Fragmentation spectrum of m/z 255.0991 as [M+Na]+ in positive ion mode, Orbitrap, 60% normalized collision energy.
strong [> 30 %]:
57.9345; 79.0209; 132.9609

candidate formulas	C14H16O3 (-0.3 ppm), C7H16N6OS (-3.2 ppm), C9H17ClN4O (+3.4 ppm); 5 CHNOPSFCl formulas within 5 ppm
formula	C14H16O3
rdbe	7
